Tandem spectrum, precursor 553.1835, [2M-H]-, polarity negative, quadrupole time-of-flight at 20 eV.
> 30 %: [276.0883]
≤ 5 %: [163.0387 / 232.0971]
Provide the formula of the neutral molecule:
C14H15NO5
Proposed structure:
O=C(O)C1COCCN1C(=O)C1Cc2ccccc2O1
